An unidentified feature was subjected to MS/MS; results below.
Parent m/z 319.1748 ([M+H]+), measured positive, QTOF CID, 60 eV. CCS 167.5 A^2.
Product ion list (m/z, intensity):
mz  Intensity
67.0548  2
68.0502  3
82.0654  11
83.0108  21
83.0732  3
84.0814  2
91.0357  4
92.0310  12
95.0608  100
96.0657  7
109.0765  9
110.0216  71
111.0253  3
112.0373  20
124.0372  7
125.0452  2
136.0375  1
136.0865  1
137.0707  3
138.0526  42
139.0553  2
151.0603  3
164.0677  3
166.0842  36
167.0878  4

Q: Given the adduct [M+H]+, what is the neutral mass? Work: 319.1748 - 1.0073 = 318.1675 Da.
Elemental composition C14H21F3N4O (+2.4 ppm, RDBE 5), picked from 26 formulas within 10 ppm.
Main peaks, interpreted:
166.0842 C7H11F3N+, loss of C7H11N3O
138.0526 C5H7F3N+, loss of C9H15N3O
110.0216 C3H3F3N+, loss of C11H19N3O
95.0608 C5H7N2+, loss of C9H15F3N2O
83.0108 C2H2F3+, loss of C12H20N4O
Rough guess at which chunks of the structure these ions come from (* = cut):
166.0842 *C1CCCN(CC(F)(F)F)C1
95.0608 *Cc1ccnn1C
83.0108 *CC(F)(F)F
Confirmed: O=C(CCc1ccnn1C)NC1CCCN(CC(F)(F)F)C1 (C14H21F3N4O).
